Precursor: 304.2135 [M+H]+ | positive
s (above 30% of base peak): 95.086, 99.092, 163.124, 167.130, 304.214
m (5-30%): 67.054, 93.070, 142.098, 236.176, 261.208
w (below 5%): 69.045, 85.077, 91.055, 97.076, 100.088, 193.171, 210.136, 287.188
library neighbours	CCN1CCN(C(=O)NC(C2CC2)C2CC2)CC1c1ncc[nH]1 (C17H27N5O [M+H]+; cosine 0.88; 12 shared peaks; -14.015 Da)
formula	C16H25N5O
smiles	CN1CCN(C(=O)NC(C2CC2)C2CC2)CC1c1ncc[nH]1
name	N-(dicyclopropylmethyl)-3-(1H-imidazol-2-yl)-4-methylpiperazine-1-carboxamide
instrument	Bruker timsTOF Pro 2
collision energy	20 eV
ccs	173.4
